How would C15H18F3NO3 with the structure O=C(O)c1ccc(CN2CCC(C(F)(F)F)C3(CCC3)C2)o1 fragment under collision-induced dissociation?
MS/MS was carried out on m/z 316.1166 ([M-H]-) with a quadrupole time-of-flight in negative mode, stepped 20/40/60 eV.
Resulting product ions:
184.0771=57 "C12H10NO-"|204.0827=20|212.1068=54 "C14H14NO-"|232.1151=40|252.1216=126|272.1276=1000 "C14H17F3NO-"|316.1176=108 "C15H17F3NO3-"
